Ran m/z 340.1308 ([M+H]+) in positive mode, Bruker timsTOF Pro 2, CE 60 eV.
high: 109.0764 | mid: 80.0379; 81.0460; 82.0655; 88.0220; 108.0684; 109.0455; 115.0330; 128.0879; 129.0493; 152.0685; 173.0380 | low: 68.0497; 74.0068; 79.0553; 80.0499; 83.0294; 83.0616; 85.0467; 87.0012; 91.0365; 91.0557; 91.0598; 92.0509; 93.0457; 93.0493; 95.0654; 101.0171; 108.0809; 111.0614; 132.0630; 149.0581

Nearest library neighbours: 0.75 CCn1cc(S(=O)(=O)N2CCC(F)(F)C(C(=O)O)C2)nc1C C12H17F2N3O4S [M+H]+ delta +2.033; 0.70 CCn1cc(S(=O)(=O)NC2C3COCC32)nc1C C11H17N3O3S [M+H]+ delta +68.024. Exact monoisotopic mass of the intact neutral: 339.1228. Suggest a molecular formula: C13H20F3N3O2S. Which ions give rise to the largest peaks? 173.0380 C6H9N2O2S+; 152.0685 C6H9F3N+; 128.0879 C7H11FN+; 109.0764 C6H9N2+; 108.0684 C6H8N2+; 88.0220 C3H6NS+; 82.0655 C5H8N+; 74.0068 C2H4NS+. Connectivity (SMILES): CCn1cc(S(=O)(=O)N2CCC(C(F)(F)F)C2(C)C)nc1C. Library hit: 4-{[2,2-dimethyl-3-(trifluoromethyl)pyrrolidin-1-yl]sulfonyl}-1-ethyl-2-methyl-1H-imidazole.
